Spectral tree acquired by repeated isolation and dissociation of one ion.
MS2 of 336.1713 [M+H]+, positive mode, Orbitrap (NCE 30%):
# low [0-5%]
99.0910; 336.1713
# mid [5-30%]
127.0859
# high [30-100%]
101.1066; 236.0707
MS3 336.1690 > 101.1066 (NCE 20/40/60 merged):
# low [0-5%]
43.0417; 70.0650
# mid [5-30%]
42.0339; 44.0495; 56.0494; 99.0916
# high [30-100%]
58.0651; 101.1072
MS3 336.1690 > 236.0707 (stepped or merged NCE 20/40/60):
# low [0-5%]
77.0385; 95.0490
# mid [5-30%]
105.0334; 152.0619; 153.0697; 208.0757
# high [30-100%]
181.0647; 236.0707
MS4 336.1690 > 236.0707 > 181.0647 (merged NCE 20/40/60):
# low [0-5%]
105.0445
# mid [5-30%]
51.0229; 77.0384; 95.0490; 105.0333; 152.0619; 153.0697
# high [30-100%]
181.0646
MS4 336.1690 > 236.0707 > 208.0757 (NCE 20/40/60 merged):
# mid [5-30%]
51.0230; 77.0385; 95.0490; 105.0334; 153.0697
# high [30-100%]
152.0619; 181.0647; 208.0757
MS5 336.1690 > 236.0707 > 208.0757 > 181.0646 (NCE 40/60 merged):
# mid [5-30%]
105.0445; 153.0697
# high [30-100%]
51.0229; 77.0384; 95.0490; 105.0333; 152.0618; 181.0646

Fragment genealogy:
C20H22N3O2+ -(C15H9NO2)-> C5H13N2+
C20H22N3O2+ -(C5H12N2)-> C15H10NO2+ -(C2HNO)-> C13H9O+
C20H22N3O2+ -(C5H12N2)-> C15H10NO2+ -(CO)-> C14H10NO+ -(CHN)-> C13H9O+
Which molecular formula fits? C20H21N3O2. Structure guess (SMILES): CN1CCN(C(=O)c2cc3cc(Oc4ccccc4)ccc3[nH]2)CC1.
